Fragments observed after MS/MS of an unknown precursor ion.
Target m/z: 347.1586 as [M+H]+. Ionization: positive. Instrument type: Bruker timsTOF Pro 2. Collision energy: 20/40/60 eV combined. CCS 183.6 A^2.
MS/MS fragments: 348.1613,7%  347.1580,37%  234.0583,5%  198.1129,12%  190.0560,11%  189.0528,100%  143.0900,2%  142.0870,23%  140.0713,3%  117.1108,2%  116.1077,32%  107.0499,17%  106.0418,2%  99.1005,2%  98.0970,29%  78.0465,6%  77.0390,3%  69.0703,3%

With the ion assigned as [M+H]+, the free molecule has mass 347.1586 - 1.0073 = 346.1513.
formula_candidates=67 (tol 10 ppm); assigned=C16H21F3N2O3; error=+2.6 ppm; rdbe=6
Main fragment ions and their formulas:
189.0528 C9H8F3O+, loss of C7H14N2O2
142.0870 C7H12NO2+, loss of C9H10F3NO
116.1077 C6H14NO+, loss of C10H8F3NO2
98.0970 C6H12N+, loss of C10H10F3NO3
78.0465 C6H6+, loss of C10H16F3N2O3
Fragment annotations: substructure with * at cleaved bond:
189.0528 *Cc1ccc(OCC(F)(F)F)cc1
142.0870 *C(=O)N1CCC(C(C)O)C1
116.1077 *N1CCC(C(C)O)C1
98.0970 *C(C)C1CCN(*)C1
Matched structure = 3-(1-hydroxyethyl)-N-{[4-(2,2,2-trifluoroethoxy)phenyl]methyl}pyrrolidine-1-carboxamide, C16H21F3N2O3, CC(O)C1CCN(C(=O)NCc2ccc(OCC(F)(F)F)cc2)C1
